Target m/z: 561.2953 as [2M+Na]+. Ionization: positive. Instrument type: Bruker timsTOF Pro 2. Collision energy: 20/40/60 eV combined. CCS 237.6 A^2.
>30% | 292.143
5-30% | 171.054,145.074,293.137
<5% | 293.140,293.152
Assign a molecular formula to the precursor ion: C32H38N6NaO2+. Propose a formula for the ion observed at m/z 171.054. C8H8N2NaO+. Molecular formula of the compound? C16H19N3O. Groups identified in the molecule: urea; benzene ring; pyridine. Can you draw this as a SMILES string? Cc1ccccc1CNC(=O)NC(C)c1ccccn1.
